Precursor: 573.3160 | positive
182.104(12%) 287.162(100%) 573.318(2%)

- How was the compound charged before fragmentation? [2M+H]+
- What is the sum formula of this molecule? C14H18N6O
- Resolved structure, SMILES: CC(c1cccnc1)N(C)C(=O)c1nc2n(n1)CCCN2
- Instrument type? Bruker timsTOF Pro 2
- Which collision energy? 20 eV
- Collision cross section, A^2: 226.6
